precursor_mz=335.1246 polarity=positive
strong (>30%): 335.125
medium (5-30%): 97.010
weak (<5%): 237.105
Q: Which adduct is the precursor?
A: [M+H]+
Q: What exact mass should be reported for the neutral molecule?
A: 334.1174
Q: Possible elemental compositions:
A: C17H22N2OS2 (-0.1 ppm), C17H14N6O2 (-1.5 ppm), C13H25ClF2O3S (-2.3 ppm), C11H25Cl2FN4S (+3.7 ppm); 38 CHNOPSFCl formulas within 5 ppm
Q: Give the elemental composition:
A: C17H22N2OS2
Q: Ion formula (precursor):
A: C17H23N2OS2+
Q: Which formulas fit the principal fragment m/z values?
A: 237.105 C12H17N2OS+, 97.010 C5H5S+
Q: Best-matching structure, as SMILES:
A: Cc1csc(C(=O)NCC2CCN(Cc3ccsc3)CC2)c1
Q: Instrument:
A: Orbitrap ID-X
Q: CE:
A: NCE 20%
